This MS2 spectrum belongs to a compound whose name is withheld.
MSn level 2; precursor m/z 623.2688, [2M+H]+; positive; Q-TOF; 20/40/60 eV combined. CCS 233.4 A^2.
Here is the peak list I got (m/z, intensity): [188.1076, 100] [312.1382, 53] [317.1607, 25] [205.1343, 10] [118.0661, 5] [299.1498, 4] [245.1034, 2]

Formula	C14H21N3O3S
Smiles	N(CC)S(=O)(=O)NCc1ccc(CN2CCCC2=O)cc1
